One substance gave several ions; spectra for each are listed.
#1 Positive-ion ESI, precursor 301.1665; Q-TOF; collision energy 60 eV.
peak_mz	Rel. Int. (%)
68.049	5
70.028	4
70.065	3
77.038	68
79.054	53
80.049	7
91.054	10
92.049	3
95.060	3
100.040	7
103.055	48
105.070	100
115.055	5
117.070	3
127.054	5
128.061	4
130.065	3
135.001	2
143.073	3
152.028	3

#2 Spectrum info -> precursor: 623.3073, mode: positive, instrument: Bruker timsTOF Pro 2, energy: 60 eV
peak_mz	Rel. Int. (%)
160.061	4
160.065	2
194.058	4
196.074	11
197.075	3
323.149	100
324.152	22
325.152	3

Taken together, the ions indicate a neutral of 300.1592 from 301.1665 as [M+H]+; 300.1590 from 623.3073 as [2M+Na]+.
FORMULA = C16H20N4O2
FRAGMENTS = from the [M+H]+ precursor, 105.070 C8H9+; 103.055 C8H7+; 91.054 C7H7+; 79.054 C6H7+; 77.038 C6H5+
SMILES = n1nc(C(=O)N2CCC(OC)C2)cn1CCc1ccccc1
